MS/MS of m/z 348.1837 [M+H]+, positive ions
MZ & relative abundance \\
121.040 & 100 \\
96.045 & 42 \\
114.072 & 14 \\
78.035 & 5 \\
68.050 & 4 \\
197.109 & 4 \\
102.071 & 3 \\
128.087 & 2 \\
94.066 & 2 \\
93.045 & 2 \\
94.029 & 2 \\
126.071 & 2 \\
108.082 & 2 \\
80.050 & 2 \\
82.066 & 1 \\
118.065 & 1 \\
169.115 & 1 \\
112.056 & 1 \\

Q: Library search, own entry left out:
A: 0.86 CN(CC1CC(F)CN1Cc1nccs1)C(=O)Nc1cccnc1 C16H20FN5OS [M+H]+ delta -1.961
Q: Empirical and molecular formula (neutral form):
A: C17H22FN5O2
Q: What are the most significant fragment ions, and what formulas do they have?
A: 197.109 C10H14FN2O+; 121.040 C6H5N2O+; 114.072 C6H9FN+; 68.050 C4H6N+
Q: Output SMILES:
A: Cc1cc(CN2CC(F)CC2CN(C)C(=O)Nc2cccnc2)on1
Q: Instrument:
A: Bruker timsTOF Pro 2
Q: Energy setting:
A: 60 eV
Q: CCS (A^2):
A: 177.2
